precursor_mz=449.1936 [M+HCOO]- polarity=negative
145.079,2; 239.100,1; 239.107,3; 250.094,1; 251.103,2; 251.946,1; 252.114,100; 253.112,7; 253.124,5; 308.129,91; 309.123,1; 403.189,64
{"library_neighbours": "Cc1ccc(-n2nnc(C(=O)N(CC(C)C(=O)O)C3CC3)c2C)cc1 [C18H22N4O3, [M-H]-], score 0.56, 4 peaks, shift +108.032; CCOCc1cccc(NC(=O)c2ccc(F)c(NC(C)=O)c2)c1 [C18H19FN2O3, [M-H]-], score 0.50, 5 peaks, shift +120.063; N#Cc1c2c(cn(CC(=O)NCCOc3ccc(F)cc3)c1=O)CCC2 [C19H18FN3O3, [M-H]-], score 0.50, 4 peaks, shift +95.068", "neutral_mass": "404.1961", "formula": "C22H24N6O2", "groups": "amide, aniline nitrogen, urea, benzene ring, imidazole", "smiles": "Cc1ccc(NC(=O)c2ccc(NCc3nccn3C)cc2)cc1N1CCNC1=O", "name": "4-{[(1-methyl-1H-imidazol-2-yl)methyl]amino}-N-[4-methyl-3-(2-oxoimidazolidin-1-yl)phenyl]benzamide", "instrument": "Bruker timsTOF Pro 2", "collision_energy": "40 eV", "ccs": "287.7"}
